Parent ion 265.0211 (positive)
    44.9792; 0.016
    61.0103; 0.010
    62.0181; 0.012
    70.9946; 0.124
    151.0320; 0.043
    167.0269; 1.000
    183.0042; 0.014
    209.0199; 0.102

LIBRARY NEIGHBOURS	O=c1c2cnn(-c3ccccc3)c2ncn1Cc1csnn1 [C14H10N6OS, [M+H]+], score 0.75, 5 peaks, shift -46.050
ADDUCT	[M+H]+
NEUTRAL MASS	264.0140
CANDIDATE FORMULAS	C10H8N4OS2 (-0.5 ppm), C12H3F3N2O2 (-3.2 ppm), C7H12ClF2O4P (+3.2 ppm), C5H8F4N4S2 (+4.4 ppm); 20 CHNOPSFCl formulas within 5 ppm
FORMULA	C10H8N4OS2
FRAGMENTS	167.0269 C7H7N2OS+, 151.0320 C7H7N2S+
GROUPS	thiophene; pyrimidine
SMILES	s1cc(C)c2ncn(Cc3csnn3)c(=O)c12
INSTRUMENT	Orbitrap ID-X
COLLISION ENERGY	30% (normalized)
